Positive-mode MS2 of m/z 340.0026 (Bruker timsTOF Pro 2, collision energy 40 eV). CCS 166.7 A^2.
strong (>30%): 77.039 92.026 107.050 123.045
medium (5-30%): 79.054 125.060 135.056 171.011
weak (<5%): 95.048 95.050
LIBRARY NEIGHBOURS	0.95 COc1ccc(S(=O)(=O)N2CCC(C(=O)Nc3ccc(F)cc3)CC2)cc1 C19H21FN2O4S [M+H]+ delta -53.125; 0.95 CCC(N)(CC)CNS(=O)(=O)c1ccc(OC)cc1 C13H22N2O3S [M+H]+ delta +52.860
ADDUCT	[M+H]+
NEUTRAL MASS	338.9959
FORMULA	C10H8F3N3O3S2
PRECURSOR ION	C10H9F3N3O3S2+
FRAGMENTS	107.050 C7H7O+, 79.054 C6H7+, 77.039 C6H5+
DIAGNOSTIC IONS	77.039 = phenyl
SMILES	COc1ccc(S(=O)(=O)Nc2nnc(C(F)(F)F)s2)cc1
